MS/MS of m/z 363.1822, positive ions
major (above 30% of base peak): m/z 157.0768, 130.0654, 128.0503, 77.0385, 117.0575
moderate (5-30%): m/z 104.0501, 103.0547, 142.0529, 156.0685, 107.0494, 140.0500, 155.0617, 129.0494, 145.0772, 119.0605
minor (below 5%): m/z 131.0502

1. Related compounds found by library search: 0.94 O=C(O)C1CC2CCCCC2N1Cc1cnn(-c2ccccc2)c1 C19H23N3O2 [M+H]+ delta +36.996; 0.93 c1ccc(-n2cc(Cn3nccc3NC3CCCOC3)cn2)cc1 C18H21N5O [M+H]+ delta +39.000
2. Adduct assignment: [M+H]+
3. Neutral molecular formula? C21H22N4O2
4. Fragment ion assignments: 157.0768 C10H9N2+, 142.0529 C9H6N2+, 130.0654 C9H8N+, 128.0503 C9H6N+, 117.0575 C8H7N+, 104.0501 C7H6N+, 103.0547 C8H7+, 77.0385 C6H5+
5. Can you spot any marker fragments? 77.0385 = phenyl
6. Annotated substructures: urea, benzene ring, pyrazole
7. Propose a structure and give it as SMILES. CN(Cc1cnn(-c2ccccc2)c1)C(=O)NCC1Cc2ccccc2O1
8. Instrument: Bruker timsTOF Pro 2
9. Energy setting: 60 eV
10. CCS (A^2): 186.4
